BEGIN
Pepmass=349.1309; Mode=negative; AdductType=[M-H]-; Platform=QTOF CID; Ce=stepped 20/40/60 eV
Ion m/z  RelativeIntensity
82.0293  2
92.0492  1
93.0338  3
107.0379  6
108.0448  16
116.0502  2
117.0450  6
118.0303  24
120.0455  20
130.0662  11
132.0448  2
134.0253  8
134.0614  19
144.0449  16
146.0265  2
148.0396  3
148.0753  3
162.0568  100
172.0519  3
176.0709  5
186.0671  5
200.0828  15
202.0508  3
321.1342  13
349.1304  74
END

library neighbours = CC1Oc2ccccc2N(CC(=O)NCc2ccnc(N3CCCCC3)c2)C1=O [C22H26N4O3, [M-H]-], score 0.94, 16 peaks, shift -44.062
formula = C19H18N4O3
precursor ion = C19H17N4O3-
fragments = 321.1342 C18H17N4O2-, 162.0568 C9H8NO2-, 144.0449 C9H6NO-, 134.0614 C8H8NO-, 130.0662 C9H8N-, 120.0455 C7H6NO-, 118.0303 C7H4NO-, 108.0448 C6H6NO-
smiles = CC1Oc2ccccc2N(CC(=O)NCc2ccn3ccnc3c2)C1=O
